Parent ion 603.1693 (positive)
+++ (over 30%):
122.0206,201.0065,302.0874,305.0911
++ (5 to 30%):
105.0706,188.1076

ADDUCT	[2M+H]+
FORMULA	C13H19NO3S2
SMILES	CC(C)CNC(=O)CSc1ccc(S(C)(=O)=O)cc1
NAME	2-[(4-methanesulfonylphenyl)sulfanyl]-N-(2-methylpropyl)acetamide
INSTRUMENT	Bruker timsTOF Pro 2
COLLISION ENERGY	60 eV
CCS	229.3
